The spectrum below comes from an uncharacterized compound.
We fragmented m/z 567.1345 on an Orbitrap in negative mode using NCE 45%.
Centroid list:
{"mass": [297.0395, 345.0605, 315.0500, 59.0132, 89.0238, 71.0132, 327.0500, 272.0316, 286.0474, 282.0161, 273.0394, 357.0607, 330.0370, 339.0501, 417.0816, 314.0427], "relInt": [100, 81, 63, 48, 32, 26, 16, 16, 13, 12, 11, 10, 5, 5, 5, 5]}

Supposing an [M-H]- ion, M works out to 567.1345 + 1.0073 = 568.1418 Da.
How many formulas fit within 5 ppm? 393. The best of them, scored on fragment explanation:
C24H23F3N4O9 +0.1 ppm, 83%
C28H32ClF2O4PS +0.4 ppm, 83%
C25H28O15 -1.8 ppm, 83%
Coverage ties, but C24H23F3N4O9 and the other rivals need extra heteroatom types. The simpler C25H28O15 is right (-1.8 ppm; RDBE 12).
Going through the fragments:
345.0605 C17H13O8-, loss of C8H14O7
327.0500 C17H11O7-, loss of C8H16O8
315.0500 C16H11O7-, loss of C9H16O8
297.0395 C16H9O6-, loss of C9H18O9
89.0238 C3H5O3-, loss of C22H22O12
71.0132 C3H3O2-, loss of C22H24O13
59.0132 C2H3O2-, loss of C23H24O13; acetate or sugar cross-ring ion
Bond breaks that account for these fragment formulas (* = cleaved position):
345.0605 *C(CO)OC(*)c1c(O)cc2oc3cc(O)c(OC)cc3c(=O)c2c1O
NPClassifier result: Shikimates and Phenylpropanoids / Xanthones
Final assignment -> Polygalaxanthone XI, C25H28O15, COc1cc2c(=O)c3c(O)c(C4OC(CO)C(O)C(O)C4OC4OCC(O)(CO)C4O)c(O)cc3oc2cc1O
